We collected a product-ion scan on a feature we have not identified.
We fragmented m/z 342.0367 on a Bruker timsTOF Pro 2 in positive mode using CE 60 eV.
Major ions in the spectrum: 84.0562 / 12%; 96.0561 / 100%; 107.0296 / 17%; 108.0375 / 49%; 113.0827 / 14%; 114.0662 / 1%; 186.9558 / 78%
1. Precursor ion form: [M+H]+
2. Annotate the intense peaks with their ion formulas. 186.9558 C7H5BrF+; 113.0827 C4H9N4+; 108.0375 C7H5F+; 107.0296 C7H4F+; 96.0561 C4H6N3+
3. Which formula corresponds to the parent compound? C12H13BrFN5O
4. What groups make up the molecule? urea; benzene ring; aryl fluoride; aryl bromide
5. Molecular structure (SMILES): Cc1n[nH]c(CNC(=O)NCc2ccc(F)cc2Br)n1
6. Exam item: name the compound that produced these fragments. 1-[(2-bromo-4-fluorophenyl)methyl]-3-[(3-methyl-1H-1,2,4-triazol-5-yl)methyl]urea
